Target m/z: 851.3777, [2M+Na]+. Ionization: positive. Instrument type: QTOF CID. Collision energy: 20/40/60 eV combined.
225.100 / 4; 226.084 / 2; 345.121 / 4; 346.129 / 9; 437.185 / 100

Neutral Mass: 414.1943
Formula: C26H26N2O3
Groups: amide, benzene ring, piperidine
Smiles: O=C(Nc1ccccc1)C1CCN(C(=O)c2ccccc2OCc2ccccc2)CC1
